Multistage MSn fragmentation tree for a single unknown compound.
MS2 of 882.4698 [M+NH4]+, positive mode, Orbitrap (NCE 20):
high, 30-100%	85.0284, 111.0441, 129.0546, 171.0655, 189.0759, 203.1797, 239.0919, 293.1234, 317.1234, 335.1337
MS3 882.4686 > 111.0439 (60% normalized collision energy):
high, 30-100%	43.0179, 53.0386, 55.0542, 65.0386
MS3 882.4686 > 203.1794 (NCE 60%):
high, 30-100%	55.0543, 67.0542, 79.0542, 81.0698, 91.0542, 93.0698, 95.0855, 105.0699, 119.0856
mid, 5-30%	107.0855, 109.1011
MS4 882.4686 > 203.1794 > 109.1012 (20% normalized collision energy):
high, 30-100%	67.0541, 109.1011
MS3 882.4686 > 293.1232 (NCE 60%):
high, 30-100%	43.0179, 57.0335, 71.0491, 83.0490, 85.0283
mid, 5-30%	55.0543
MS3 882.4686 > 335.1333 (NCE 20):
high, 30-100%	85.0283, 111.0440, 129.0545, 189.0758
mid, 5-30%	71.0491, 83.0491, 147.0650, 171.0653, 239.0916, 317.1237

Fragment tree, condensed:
C41H72NO19+ -(C35H65NO17)-> C6H7O2+
C41H72NO19+ -(C26H49NO19)-> C15H23+ -(C7H10)-> C8H13+
C41H72NO19+ -(C29H51NO11)-> C12H21O8+
C41H72NO19+ -(C27H49NO10)-> C14H23O9+
Identify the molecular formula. C41H68O19
Any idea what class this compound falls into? Lipids and lipid-like molecules > Prenol lipids > Terpene glycosides
Connectivity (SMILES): C=CC(C)(O)CCC=C(C)CCC=C(C)COC1OC(C)C(OC2OC(C)C(OC3OC(C)C(OC4OC(C)C(OC(C)=O)C(O)C4O)C(O)C3O)C(O)C2O)C(O)C1O
